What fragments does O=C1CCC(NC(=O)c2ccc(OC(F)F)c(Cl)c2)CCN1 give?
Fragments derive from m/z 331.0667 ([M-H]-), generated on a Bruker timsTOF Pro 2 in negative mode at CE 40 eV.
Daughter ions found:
126.9957  100 / 82.0298  11 / 125.0709  10 / 108.0454  9 / 153.0664  6 / 84.0447  3 / 110.0250  3 / 281.0717  2
CCS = 175.5
